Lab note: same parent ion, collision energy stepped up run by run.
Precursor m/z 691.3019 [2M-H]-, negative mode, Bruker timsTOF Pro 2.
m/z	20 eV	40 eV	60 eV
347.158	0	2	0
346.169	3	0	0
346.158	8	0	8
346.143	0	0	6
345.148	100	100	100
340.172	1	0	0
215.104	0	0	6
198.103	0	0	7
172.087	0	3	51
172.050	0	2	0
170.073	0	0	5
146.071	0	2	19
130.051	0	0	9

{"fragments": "345.148 C19H17N6O-; 172.087 C10H10N3-; 146.071 C8H8N3-", "formula": "C19H18N6O", "smiles": "N#Cc1ccc(C(=O)N2CCN(Cc3nc4ccccc4[nH]3)CC2)nc1"}
